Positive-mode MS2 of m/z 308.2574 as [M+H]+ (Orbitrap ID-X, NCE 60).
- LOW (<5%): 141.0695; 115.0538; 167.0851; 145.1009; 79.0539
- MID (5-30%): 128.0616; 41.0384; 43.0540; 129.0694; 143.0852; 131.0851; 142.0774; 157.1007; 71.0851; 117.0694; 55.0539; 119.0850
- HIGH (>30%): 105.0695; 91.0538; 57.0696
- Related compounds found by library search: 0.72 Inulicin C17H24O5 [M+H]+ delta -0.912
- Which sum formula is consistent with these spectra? C19H33NO2
- Which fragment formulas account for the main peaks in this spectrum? 143.0852 C11H11+; 131.0851 C10H11+; 129.0694 C10H9+; 105.0695 C8H9+; 91.0538 C7H7+; 57.0696 C4H9+; 43.0540 C3H7+; 41.0384 C3H5+
- Are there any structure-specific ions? 91.0538 = benzyl/tropylium, 57.0696 = butyl cation
- Double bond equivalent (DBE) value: 4
- Annotated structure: CCCCCCCCc1ccc(CCC(N)(CO)CO)cc1
- Identify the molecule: Fingolimod
